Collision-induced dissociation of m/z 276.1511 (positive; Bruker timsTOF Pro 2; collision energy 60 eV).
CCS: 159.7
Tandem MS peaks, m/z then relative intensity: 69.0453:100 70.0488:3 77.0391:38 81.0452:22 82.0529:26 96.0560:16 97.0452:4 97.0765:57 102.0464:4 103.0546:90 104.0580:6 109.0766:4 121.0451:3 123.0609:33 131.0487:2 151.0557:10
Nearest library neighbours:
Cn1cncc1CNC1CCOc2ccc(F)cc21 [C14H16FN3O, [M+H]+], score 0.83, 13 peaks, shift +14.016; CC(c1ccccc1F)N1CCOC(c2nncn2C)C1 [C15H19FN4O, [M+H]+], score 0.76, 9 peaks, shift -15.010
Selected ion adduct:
[M+H]+
Neutral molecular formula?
C15H18FN3O
Composition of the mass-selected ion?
C15H19FN3O+
Detected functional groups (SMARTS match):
secondary amine; benzene ring; imidazole; aryl fluoride
Report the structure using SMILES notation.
CCn1cncc1CNC1CCOc2c(F)cccc21
